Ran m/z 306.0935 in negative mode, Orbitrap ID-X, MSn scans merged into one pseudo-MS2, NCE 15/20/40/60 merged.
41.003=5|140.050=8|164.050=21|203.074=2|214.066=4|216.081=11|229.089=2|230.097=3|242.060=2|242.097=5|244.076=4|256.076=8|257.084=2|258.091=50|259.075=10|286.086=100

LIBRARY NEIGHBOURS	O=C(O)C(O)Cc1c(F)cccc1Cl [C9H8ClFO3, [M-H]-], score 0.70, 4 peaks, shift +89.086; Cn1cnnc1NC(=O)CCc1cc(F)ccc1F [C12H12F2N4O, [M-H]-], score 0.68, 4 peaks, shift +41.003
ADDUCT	[M-H]-
CANDIDATE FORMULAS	C19H14FNO2 (-0.3 ppm), C9H12F3N7O2 (+1.0 ppm), C22H13NO (+3.5 ppm); 23 CHNOPSFCl formulas within 5 ppm
FORMULA	C19H14FNO2
FRAGMENTS	286.086 C19H12NO2-; 259.075 C18H11O2-; 258.091 C18H12NO-; 242.097 C18H12N-; 216.081 C16H10N-; 214.066 C16H8N-; 140.050 C10H6N-; 41.003 C2HO-
SMILES	N#CCc1ccccc1C#Cc1ccc(CCC(=O)O)c(F)c1
